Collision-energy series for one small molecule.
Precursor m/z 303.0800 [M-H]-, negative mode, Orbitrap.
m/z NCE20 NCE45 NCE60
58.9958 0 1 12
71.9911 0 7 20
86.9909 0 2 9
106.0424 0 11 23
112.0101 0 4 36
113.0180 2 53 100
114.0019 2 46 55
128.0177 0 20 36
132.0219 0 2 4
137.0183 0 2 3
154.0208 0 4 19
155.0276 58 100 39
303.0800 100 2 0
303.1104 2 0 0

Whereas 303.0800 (C15H15N2O3S-) is the most intense fragment under gentle conditions, 113.0180 (C4H5N2S-) prevails under harsh ones.
FORMULA	C15H16N2O3S
SMILES	COc1ccc(CC(=O)Nc2nc(C)c(C(C)=O)s2)cc1
